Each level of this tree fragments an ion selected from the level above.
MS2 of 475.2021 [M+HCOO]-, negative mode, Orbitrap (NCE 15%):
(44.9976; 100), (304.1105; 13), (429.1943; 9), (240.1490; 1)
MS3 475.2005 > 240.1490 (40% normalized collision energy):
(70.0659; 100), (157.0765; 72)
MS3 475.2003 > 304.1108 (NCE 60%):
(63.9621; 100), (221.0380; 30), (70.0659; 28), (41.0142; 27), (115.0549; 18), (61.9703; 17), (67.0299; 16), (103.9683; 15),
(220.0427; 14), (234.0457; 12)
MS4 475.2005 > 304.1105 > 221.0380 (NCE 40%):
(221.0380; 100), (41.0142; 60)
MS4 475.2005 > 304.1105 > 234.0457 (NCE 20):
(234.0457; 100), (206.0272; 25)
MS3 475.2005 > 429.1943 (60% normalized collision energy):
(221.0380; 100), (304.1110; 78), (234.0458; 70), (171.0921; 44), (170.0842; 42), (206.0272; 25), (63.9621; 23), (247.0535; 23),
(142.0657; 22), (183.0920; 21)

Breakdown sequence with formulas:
C23H31N4O5S- -(C8H13NO5S)-> C15H18N3-
C23H31N4O5S- -(C8H13NO3)-> C15H18N3O2S-
C23H31N4O5S- -(CH2O2)-> C22H29N4O3S-
Formula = C22H30N4O3S
Smiles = N1=C(N2CCCN(C(=O)NC3CCCCC3)CC2)C(C)=C(c2ccccc2)S1(=O)=O
Name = N-CYCLOHEXYL-4-(4-METHYL-1,1-DIOXIDO-5-PHENYL-3-ISOTHIAZOLYL)-1,4-DIAZEPANE-1-CARBOXAMIDE
